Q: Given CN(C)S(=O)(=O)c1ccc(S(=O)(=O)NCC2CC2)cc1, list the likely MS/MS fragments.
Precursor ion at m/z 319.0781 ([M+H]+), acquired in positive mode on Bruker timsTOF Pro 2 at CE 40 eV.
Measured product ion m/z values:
     Mass  Relative annotation
=============================
 128.0622       100
  75.0231        56     C6H3+
 138.9853        52  C6H3O2S+
 127.0545        40
 139.9928        31  C6H4O2S+
 109.0284        28
 108.0453        22
 130.0661        20
 156.0114        20 C6H6NO2S+
  91.0539        18
 184.0181        18
 105.0578        17
  70.0657        15    C4H8N+
 131.0727        14
 118.0638        13
 167.0023        12 C7H5NO2S+
 115.0539        12
 117.0706        12
 117.0577        10
 104.0499         8
CCS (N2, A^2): 177.2
